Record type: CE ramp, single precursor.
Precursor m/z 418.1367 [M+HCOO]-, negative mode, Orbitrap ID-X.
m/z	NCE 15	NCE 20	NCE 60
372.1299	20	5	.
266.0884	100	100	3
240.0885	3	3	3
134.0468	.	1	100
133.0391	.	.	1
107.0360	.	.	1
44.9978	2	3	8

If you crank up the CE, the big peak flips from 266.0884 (C10H12N5O4-) to 134.0468 (C5H4N5-).
1. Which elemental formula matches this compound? C17H19N5O5
2. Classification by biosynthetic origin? Carbohydrates / Nucleosides
3. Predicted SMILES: OCC1OC(n2cnc3c(NCc4ccc(O)cc4)ncnc32)C(O)C1O
4. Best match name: N6-(4-Hydroxybenzyl)-adenosine
